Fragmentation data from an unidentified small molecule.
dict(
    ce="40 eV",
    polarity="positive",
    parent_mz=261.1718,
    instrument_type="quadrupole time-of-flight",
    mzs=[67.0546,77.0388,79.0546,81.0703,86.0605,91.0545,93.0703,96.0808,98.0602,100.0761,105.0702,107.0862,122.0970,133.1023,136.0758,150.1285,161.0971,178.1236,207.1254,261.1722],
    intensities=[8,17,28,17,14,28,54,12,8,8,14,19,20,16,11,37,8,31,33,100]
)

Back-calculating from [M+H]+, 261.1718 - 1.0073 yields a neutral mass of 260.1645 Da.
10 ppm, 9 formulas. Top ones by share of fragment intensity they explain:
C11H21FN4O2 -1.3 ppm, 59%
C14H20N4O +3.1 ppm, 100%
C12H25N2O2P -3.2 ppm, 68%
C7H17FN10 +9.1 ppm, 96%
Fragments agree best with C14H20N4O, which has 7 rings plus double bonds and a +3.1 ppm error.
Peak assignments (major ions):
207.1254 C10H15N4O+, loss of C4H6
178.1236 C11H16NO+, loss of C3H5N3
150.1285 C10H16N+, loss of C4H5N3O
122.0970 C8H12N+, loss of C6H9N3O
93.0703 C7H9+, loss of C7H12N4O
91.0545 C7H7+, loss of C7H14N4O
79.0546 C6H7+, loss of C8H14N4O
Product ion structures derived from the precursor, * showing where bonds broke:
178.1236 *C(=O)N1CCCC2(CC=CCC2)C1
150.1285 *N1CCCC2(CC=CCC2)C1
79.0546 *C1(*)CC=CCC1
Identification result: 2-(1-methyl-1H-1,2,3-triazole-5-carbonyl)-2-azaspiro[5.5]undec-8-ene (C14H20N4O) with SMILES Cn1nncc1C(=O)N1CCCC2(CC=CCC2)C1.
